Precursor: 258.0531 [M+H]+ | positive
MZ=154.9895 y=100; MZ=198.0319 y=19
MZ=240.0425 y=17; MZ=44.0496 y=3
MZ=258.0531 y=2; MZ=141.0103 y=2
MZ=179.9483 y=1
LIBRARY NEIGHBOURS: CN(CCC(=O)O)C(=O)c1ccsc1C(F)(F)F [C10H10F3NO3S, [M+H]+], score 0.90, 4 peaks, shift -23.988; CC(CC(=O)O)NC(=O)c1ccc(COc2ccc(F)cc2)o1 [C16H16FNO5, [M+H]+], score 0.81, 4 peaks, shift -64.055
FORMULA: C11H12ClNO4
FRAGMENTS: 240.0425 C11H11ClNO3+; 198.0319 C9H9ClNO2+; 154.9895 C7H4ClO2+
SMILES: C(CC(=O)O)N(C)C(=O)c1cc(O)ccc1Cl
INSTRUMENT: Orbitrap ID-X
COLLISION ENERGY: NCE 20
